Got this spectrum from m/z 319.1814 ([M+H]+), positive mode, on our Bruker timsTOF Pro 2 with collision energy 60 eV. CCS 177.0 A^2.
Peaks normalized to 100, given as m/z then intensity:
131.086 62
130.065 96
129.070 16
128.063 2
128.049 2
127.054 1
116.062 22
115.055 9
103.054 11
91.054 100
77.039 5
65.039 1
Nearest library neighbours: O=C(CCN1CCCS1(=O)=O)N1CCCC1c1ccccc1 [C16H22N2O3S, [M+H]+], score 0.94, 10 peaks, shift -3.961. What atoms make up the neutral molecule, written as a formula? C21H22N2O. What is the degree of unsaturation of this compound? 12. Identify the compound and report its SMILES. O=C(CCc1c[nH]c2ccccc12)NC1CCCc2ccccc21.
